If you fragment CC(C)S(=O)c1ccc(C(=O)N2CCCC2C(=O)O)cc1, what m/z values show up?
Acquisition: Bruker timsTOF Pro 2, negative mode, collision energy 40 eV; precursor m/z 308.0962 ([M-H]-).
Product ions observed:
Ion m/z | INTENSITY
220.0442 | 35
204.0491 | 26
192.0490 | 11
190.0887 | 8
188.0713 | 7
165.0244 | 6
151.9940 | 20
135.9987 | 10
123.9992 | 100
114.0561 | 9
108.0040 | 31
92.0259 | 2
CCS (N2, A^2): 174.8
